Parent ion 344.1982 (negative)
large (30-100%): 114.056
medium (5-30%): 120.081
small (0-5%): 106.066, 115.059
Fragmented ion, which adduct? [M-H]-
Which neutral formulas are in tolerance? C11H29ClFN7O2 (-0.2 ppm), C19H27N3O3 (+0.7 ppm), C17H24FN7 (-6.5 ppm), C17H26F3N3O (+7.8 ppm); 27 CHNOPSFCl formulas within 10 ppm
MolecularFormula: C19H27N3O3
Fragment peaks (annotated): 120.081 C8H10N-, 114.056 C5H8NO2-
What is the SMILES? Cc1cccc(N2CCN(CCC(=O)N3CCCC3C(=O)O)CC2)c1
Identity: 1-{3-[4-(3-methylphenyl)piperazin-1-yl]propanoyl}pyrrolidine-2-carboxylic acid
Which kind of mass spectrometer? Bruker timsTOF Pro 2
CE: 60 eV
Collision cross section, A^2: 194.5
